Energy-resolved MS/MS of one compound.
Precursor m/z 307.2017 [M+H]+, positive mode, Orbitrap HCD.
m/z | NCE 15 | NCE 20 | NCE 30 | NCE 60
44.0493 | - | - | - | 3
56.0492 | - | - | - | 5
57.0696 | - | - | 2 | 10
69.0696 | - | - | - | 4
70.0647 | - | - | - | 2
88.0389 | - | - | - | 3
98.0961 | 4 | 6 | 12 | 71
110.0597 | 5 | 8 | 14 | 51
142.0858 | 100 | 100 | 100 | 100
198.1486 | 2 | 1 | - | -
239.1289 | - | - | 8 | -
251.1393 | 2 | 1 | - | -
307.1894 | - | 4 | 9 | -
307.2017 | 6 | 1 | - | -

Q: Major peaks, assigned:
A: 142.0858 C7H12NO2+, 110.0597 C6H8NO+, 98.0961 C6H12N+
Q: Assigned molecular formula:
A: C17H26N2O3
Q: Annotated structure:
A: Cc1cnccc1OCC1CCN(C(=O)OC(C)(C)C)CC1
